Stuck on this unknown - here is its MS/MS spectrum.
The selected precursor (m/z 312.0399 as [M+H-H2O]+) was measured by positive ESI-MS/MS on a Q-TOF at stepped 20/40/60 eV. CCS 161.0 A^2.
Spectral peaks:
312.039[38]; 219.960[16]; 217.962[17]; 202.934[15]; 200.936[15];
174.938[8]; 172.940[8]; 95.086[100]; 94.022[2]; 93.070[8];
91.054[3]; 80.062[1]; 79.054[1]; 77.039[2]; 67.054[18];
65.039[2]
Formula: C14H17BrFNO2
Name: 4-bromo-3-fluoro-N-(4-hydroxy-4-methylcyclohexyl)benzamide
Smiles: CC1(O)CCC(NC(=O)c2ccc(Br)c(F)c2)CC1
